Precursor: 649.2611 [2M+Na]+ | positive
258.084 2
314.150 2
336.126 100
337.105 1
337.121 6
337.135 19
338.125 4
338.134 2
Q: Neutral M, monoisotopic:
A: 313.1348
Q: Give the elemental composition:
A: C15H23NO4S
Q: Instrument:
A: Bruker timsTOF Pro 2
Q: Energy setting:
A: 20 eV
Q: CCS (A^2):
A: 265.8
